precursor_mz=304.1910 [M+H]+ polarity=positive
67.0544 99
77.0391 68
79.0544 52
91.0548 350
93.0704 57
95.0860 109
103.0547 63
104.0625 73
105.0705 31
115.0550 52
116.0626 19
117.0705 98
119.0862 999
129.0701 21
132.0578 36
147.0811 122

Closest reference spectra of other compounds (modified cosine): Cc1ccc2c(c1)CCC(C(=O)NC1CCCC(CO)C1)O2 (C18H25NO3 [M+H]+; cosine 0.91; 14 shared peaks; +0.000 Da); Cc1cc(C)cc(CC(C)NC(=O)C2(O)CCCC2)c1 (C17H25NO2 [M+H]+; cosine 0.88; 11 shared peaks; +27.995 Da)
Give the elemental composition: C18H25NO3
Annotate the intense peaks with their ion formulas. 147.0811 C10H11O+, 119.0862 C9H11+, 95.0860 C7H11+, 91.0548 C7H7+, 67.0544 C5H7+
Notes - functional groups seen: amide; alcohol; benzene ring
Deduced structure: C1(C(=O)NC2CCC(CO)CC2)Cc2cc(C)c(C)cc2O1
Which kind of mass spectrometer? Bruker timsTOF Pro 2
CE: 60 eV
CCS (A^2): 178.5
